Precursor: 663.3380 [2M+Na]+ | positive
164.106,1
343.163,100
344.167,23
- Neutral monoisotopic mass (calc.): 320.1736
- Give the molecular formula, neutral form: C17H24N2O4
- Determine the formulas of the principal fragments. 343.163 C17H24N2NaO4+
- SMILES: O=C(Nc1ccc(OC2CCCC2)nc1)C1(CO)CCOCC1
- Instrument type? Bruker timsTOF Pro 2
- Energy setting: 40 eV
- CCS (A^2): 262.5
